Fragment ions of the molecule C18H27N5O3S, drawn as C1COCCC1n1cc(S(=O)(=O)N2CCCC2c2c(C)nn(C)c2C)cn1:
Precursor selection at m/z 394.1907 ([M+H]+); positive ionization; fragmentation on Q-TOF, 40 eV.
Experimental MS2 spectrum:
m/z: 121.077 Int.: 6 "C7H9N2+", m/z: 130.992 Int.: 11 "C3H3N2O2S+", m/z: 136.089 Int.: 3, m/z: 137.108 Int.: 5 "C8H13N2+", m/z: 163.124 Int.: 2 "C10H15N2+", m/z: 167.082 Int.: 2, m/z: 200.050 Int.: 4, m/z: 215.049 Int.: 100
m/z: 284.107 Int.: 14 "C12H18N3O3S+", m/z: 310.133 Int.: 2 "C13H20N5O2S+", m/z: 394.191 Int.: 6 "C18H28N5O3S+"
